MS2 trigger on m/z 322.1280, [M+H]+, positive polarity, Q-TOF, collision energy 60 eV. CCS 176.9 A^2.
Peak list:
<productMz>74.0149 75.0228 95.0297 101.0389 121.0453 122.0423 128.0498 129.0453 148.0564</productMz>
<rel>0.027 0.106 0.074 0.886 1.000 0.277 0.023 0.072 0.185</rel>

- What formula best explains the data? C17H20FNO2S
- In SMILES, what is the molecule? C1CCCC(CS(=O)Cc2coc(-c3cccc(F)c3)n2)C1
